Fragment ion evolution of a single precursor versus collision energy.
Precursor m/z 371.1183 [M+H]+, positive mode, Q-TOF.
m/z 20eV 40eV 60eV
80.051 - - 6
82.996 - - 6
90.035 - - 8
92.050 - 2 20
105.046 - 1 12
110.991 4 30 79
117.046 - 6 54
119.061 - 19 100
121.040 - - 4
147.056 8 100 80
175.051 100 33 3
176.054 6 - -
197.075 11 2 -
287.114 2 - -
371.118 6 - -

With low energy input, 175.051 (C9H7N2O2+) is the prominent product ion; with high energy input, 119.061 (C7H7N2+) is.
1. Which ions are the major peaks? 197.075 C9H13N2OS+, 175.051 C9H7N2O2+, 147.056 C8H7N2O+, 119.061 C7H7N2+, 117.046 C7H5N2+, 110.991 C5H3OS+, 105.046 C6H5N2+, 92.050 C6H6N+
2. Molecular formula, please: C18H18N4O3S
3. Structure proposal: c1cn(CC(=O)N2CCN(C(=O)c3cccs3)CC2)c(=O)c(C#N)c1C
